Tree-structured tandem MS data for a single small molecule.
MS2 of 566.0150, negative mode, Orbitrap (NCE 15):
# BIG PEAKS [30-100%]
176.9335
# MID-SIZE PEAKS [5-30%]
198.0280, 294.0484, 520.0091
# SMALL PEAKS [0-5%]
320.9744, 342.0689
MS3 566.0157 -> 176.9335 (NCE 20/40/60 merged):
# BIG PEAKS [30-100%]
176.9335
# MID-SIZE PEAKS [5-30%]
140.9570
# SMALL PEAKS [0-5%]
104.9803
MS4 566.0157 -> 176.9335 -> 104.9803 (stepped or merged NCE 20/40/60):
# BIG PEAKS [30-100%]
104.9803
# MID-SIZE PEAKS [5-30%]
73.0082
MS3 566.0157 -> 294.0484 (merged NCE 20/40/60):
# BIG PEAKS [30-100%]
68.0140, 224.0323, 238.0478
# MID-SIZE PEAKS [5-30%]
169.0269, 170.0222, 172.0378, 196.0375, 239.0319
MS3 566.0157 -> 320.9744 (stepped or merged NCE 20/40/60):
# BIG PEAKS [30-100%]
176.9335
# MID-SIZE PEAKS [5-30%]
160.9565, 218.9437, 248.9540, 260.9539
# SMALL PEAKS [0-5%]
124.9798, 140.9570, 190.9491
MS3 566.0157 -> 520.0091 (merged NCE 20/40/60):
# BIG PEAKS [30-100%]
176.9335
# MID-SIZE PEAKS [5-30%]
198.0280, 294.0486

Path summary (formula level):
C21H17Cl2F3N3O6S- -(C15H14F3N3O6)-> C6H3Cl2S- -(Cl2H2)-> C6HS-
C21H17Cl2F3N3O6S- -(CH2O2)-> C20H15Cl2F3N3O4S-
Adduct	[M+HCOO]-
Formula	C20H16Cl2F3N3O4S
Smiles	OCC1OC(Sc2ccc(Cl)c(Cl)c2)C(O)C(n2cc(-c3cc(F)c(F)c(F)c3)nn2)C1O
